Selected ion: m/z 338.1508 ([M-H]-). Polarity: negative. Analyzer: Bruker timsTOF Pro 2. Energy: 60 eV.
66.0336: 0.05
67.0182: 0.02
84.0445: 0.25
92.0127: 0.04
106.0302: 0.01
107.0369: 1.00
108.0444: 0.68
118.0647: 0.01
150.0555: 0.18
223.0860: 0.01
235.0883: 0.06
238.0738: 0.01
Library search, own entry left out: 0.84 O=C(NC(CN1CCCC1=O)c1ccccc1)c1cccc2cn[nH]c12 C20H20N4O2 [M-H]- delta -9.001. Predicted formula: C19H21N3O3. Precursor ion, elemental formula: C19H20N3O3-. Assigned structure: Cc1ccc(C(=O)NC(CN2CCCC2=O)c2ccccc2)c(=O)[nH]1.
